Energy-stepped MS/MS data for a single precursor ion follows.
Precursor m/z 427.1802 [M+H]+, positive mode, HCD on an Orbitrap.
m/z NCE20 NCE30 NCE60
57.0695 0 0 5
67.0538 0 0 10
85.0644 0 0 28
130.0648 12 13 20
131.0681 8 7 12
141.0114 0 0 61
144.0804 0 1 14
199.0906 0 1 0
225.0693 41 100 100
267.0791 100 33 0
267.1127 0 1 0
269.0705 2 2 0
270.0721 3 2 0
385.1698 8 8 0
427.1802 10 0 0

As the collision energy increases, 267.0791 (C12H15N2O3S+) gives way to 225.0693 (C10H13N2O2S+) as the dominant ion.
{"formula": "C22H26N4O3S", "class": "Indoles", "smiles": "CC(=O)N(CC1CCCO1)c1nc(C)c(C(=O)NCCc2c[nH]c3ccccc23)s1"}
